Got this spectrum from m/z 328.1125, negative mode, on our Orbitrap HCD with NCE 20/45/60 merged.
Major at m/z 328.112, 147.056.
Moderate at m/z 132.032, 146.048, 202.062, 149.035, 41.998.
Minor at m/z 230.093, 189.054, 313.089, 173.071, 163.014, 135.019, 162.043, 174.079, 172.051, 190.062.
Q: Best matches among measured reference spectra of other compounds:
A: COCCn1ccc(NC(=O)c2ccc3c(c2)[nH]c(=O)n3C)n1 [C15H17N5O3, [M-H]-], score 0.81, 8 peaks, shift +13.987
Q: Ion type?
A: [M-H]-
Q: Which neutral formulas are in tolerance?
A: C17H19N3O2S (-0.1 ppm), C17H16F5N (-1.6 ppm), C25H15N (-2.0 ppm), C12H22F3N3S2 (-2.9 ppm); 25 CHNOPSFCl formulas within 5 ppm
Q: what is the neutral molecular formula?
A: C17H19N3O2S
Q: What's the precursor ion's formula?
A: C17H18N3O2S-
Q: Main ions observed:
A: 313.089 C16H15N3O2S-, 230.093 C12H12N3O2-, 202.062 C10H8N3O2-, 189.054 C9H7N3O2-, 147.056 C8H7N2O-, 146.048 C8H6N2O-, 132.032 C7H4N2O-, 41.998 CNO-
Q: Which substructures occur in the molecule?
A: amide, benzene ring, thiophene, imidazole
Q: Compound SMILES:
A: CC(CNC(=O)c1ccc2[nH]c(=O)n(C)c2c1)Cc1cccs1
